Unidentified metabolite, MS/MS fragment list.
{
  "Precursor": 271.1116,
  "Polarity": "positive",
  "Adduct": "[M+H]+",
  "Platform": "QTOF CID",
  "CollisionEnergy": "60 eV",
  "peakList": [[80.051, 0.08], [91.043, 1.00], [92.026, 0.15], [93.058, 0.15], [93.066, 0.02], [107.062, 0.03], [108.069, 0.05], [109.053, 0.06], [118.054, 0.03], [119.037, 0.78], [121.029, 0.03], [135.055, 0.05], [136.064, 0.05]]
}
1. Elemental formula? C12H18N2O3S
2. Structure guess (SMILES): c1cc(NS(C)(=O)=O)ccc1C(=O)NCC(C)C
